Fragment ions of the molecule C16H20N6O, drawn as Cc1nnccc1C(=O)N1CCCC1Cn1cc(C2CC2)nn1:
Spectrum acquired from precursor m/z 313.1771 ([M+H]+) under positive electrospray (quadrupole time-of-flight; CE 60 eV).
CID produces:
108.069	100
121.040	83
65.040	68
93.045	67
94.052	64
77.039	49
204.114	40
134.072	37
84.081	27
95.061	26
121.076	25
80.050	24
79.055	16
135.092	14
107.061	14
94.066	14
Collision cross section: 172.9
